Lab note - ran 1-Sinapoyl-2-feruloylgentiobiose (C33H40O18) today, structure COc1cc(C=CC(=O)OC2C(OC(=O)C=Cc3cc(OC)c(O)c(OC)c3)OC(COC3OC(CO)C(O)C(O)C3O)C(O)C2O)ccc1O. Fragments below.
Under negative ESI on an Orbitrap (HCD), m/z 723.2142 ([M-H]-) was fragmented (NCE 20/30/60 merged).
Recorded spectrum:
mass/charge	Abund	annotation
132.021	19	C8H4O2-
160.016	69	C9H4O3-
164.047	8	C9H8O3-
175.003	7	C9H3O4-
175.040	100	C10H7O3-
190.026	22	C10H6O4-
205.050	26	C11H9O4-
223.060	11	C11H11O5-
